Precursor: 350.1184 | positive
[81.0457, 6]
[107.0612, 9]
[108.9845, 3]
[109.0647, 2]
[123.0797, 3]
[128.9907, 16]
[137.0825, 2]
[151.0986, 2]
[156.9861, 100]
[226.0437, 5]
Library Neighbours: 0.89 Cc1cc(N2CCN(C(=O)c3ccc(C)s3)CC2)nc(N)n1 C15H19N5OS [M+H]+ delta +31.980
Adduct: [M+H]+
Candidate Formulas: C18H21Cl2N3 (-0.4 ppm), C17H15N7S (+0.5 ppm), C16H17ClFN5O (+1.6 ppm), C14H13F2N7O2 (+3.6 ppm), C19H16ClN5 (+4.9 ppm); 86 CHNOPSFCl formulas within 10 ppm
Formula: C16H17ClFN5O
Smiles: CNc1cc(N2CCN(C(=O)c3c(F)cccc3Cl)CC2)ncn1
Instrument: Bruker timsTOF Pro 2
Collision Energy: 60 eV
Ccs: 183.5
